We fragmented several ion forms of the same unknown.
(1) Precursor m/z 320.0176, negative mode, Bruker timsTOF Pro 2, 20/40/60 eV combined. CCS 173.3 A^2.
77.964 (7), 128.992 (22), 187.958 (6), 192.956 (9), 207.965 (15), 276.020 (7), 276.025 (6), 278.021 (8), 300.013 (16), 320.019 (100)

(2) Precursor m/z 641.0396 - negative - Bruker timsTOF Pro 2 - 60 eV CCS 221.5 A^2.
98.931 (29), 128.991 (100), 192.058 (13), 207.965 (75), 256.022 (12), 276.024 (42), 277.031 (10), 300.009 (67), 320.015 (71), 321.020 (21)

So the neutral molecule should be 321.0249 from 320.0176 as [M-H]-; 321.0234 from 641.0396 as [2M-H]-.
FORMULA: C12H13ClFNO4S
FRAGMENTS: from the [M-H]- precursor, 300.013 C12H11ClNO4S-, 207.965 C6H4ClFNO2S-, 192.956 C6H3ClFO2S-, 128.992 C6H3ClF-, 77.964 NO2S-
SMILES: O=C(O)C1CCN(S(=O)(=O)c2c(F)cccc2Cl)CC1
